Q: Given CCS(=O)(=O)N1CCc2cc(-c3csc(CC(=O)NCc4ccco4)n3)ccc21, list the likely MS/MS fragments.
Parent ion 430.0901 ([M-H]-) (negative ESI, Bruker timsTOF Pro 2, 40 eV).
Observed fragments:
93.0010 17
213.0494 41
214.0573 85
239.0279 4
275.1010 4
302.0937 24
336.0812 52
337.0897 100
CCS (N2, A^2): 205.8
